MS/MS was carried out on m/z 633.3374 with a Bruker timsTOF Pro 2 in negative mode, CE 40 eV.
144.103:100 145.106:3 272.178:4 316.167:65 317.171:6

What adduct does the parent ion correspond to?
[2M-H]-
Predicted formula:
C17H23N3O3
What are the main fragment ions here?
316.167 C17H22N3O3-, 272.178 C16H22N3O-, 144.103 C7H14NO2-
What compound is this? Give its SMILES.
Cn1nc(CC(=O)N(CC(=O)O)CC(C)(C)C)c2ccccc21
